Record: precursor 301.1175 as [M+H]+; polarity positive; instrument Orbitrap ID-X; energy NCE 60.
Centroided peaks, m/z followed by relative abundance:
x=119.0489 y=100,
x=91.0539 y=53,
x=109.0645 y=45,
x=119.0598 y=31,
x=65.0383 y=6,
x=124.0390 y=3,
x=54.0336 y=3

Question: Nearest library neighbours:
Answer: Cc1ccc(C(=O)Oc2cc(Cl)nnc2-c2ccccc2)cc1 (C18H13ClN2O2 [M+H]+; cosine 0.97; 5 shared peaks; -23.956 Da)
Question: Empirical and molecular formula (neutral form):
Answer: C16H16N2O4
Question: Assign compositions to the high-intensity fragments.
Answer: 124.0390 C6H6NO2+, 119.0598 C7H7N2+, 119.0489 C8H7O+, 91.0539 C7H7+, 65.0383 C5H5+
Question: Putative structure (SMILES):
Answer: CC(=NNC(=O)c1cccc(C)c1)c1c(O)cc(C)oc1=O
